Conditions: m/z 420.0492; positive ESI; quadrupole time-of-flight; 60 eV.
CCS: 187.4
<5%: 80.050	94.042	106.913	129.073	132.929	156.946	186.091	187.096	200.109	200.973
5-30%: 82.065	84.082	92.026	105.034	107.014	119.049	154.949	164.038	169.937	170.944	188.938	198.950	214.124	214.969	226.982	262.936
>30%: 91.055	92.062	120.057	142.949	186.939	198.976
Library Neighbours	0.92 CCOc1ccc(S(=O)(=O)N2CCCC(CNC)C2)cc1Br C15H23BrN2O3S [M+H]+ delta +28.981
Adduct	[M+H]+
Formula	C16H22BrNO5S
Smiles	CCOC(=O)C1CCCN(S(=O)(=O)c2ccc(Br)c(OCC)c2)C1
Name	ethyl 1-(4-bromo-3-ethoxybenzenesulfonyl)piperidine-3-carboxylate
